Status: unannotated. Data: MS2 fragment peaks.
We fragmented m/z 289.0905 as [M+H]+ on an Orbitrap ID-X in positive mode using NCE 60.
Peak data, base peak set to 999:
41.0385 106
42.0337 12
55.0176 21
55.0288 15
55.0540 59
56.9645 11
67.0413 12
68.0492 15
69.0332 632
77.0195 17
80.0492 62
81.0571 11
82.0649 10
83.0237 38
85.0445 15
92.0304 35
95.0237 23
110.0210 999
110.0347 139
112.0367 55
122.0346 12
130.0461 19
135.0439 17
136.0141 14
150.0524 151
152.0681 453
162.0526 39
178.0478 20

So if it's [M+H]+, the molecule itself is 289.0905 - 1.0073 = 288.0832 Da.
24 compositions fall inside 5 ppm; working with C11H11F3N4O2 (-0.6 ppm; RDBE 7).
How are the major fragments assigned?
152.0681 C6H9F3N+, loss of C5H3N3O2
150.0524 C6H7F3N+, loss of C5H5N3O2
110.0347 C4H4N3O+, loss of C7H8F3NO
110.0210 C3H3F3N+, loss of C8H9N3O2
80.0492 C5H6N+, loss of C6H6F3N3O2
55.0540 C4H7+, loss of C7H5F3N4O2
41.0385 C3H5+, loss of C8H7F3N4O2
Pieces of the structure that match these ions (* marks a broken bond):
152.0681 *C1CCN(CC(F)(F)F)C1
150.0524 *C1CCN(CC(F)(F)F)C1
80.0492 *CN1CCC(*)C1
Verdict: 3-(1,3-oxazol-4-yl)-5-[1-(2,2,2-trifluoroethyl)pyrrolidin-3-yl]-1,2,4-oxadiazole, formula C11H11F3N4O2, SMILES FC(F)(F)CN1CCC(c2nc(-c3cocn3)no2)C1.
